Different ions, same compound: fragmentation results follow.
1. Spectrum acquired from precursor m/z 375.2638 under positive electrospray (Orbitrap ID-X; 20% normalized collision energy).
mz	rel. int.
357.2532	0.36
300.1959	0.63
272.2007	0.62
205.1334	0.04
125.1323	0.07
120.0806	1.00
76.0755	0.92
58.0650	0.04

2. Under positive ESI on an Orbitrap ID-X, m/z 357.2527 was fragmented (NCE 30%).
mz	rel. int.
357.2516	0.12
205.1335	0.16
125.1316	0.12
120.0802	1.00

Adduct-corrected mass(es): 374.2565 from 375.2638 as [M+H]+, 374.2560 from 357.2527 as [M+H-H2O]+.
What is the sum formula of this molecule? C22H34N2O3. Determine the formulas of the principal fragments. from the [M+H-H2O]+ precursor, 205.1335 C12H17N2O+, 125.1316 C9H17+, 120.0802 C8H10N+. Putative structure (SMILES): CC(CO)NC(=O)C(Cc1ccccc1)NC(=O)C1CCC(C(C)C)CC1.
